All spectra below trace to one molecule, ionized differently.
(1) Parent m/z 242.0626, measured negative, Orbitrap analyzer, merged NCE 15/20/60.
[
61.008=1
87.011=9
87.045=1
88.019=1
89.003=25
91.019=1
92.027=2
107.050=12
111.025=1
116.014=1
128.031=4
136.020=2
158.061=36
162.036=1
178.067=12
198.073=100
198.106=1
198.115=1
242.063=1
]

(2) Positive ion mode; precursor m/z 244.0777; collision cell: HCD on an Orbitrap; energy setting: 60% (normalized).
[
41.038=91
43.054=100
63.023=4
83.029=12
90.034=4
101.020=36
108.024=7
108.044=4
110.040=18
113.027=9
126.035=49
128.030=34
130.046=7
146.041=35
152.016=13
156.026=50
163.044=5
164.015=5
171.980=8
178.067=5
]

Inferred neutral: 243.0699 from 242.0626 as [M-H]-, 243.0704 from 244.0777 as [M+H]+
FORMULA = C11H11F2NO3
FRAGMENTS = from the [M+H]+ precursor, 156.026 C7H4F2NO+; 146.041 C6H6F2NO+; 126.035 C6H5FNO+; 43.054 C3H7+; 41.038 C3H5+
SMILES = CC(C)C(=O)Nc1cc(C(=O)O)c(F)cc1F
NAME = 2,4-difluoro-5-(2-methylpropanamido)benzoic acid
